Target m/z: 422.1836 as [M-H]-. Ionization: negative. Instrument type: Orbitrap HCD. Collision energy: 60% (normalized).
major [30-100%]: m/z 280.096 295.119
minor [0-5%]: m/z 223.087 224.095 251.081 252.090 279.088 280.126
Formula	C22H25N5O4
Groups	methoxy; urea; benzene ring; pyrazole; pyrimidine
Smiles	c12cc(-c3ccc(OC)cc3)[nH]n1c(=O)c1c(n2)CN(C(=O)NCC2CCCO2)CC1
